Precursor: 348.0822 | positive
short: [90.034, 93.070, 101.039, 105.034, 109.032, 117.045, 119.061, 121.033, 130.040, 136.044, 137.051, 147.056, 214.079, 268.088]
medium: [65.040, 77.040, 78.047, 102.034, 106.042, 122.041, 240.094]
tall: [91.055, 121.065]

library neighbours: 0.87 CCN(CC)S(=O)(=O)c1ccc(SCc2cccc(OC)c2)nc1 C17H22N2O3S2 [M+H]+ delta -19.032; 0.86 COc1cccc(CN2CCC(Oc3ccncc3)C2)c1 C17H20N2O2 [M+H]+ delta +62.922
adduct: [M+H]+
formula: C16H14FN3O3S
smiles: COc1cccc(CS(=O)(=O)c2nnc(-c3ccccc3F)[nH]2)c1
name: 3-(2-fluorophenyl)-5-[(3-methoxyphenyl)methanesulfonyl]-4H-1,2,4-triazole
instrument: Bruker timsTOF Pro 2
collision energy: 60 eV
ccs: 171.7
